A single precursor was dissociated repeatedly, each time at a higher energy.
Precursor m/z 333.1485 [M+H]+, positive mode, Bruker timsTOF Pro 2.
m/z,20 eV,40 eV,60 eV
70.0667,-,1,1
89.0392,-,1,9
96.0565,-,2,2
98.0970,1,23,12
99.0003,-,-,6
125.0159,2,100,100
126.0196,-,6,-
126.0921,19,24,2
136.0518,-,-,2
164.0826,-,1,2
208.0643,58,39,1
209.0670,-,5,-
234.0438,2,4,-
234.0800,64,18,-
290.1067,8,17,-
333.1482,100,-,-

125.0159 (C7H6Cl+) becomes the base peak at high energy, while 333.1482 (C17H22ClN4O+) holds that role at low energy.
Peak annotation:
290.1067 C15H17ClN3O+, 234.0800 C12H13ClN3+, 208.0643 C10H11ClN3+, 126.0921 C7H12NO+, 125.0159 C7H6Cl+, 98.0970 C6H12N+
Best-fit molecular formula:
C17H21ClN4O
Best-matching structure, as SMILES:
CC1NCCCC1C(=O)Nc1nccn1Cc1ccccc1Cl
